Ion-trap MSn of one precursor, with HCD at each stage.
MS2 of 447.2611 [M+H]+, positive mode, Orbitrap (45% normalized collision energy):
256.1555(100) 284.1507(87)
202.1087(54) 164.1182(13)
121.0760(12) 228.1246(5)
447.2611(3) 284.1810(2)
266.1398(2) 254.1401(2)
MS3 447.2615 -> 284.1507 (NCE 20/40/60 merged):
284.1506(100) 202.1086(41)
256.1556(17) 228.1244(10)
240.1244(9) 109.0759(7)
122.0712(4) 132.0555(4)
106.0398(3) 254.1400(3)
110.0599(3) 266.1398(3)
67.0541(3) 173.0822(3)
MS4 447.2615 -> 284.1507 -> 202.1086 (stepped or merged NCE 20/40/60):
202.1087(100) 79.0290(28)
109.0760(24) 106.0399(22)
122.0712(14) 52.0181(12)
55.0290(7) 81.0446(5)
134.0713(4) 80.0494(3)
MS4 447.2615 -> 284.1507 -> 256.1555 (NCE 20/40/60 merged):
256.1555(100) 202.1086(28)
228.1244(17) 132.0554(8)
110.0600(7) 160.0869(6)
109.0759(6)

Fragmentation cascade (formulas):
C24H31N8O+ -(C9H13N3)-> C15H18N5O+ -(C5H6O)-> C10H12N5+
C24H31N8O+ -(C9H13N3)-> C15H18N5O+ -(CO)-> C14H18N5+
1. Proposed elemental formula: C24H30N8O
2. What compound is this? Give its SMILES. Cc1cc(C)n(-c2ccnc(N3CCC(C(=O)N4CCN(c5ccccn5)CC4)CC3)n2)n1
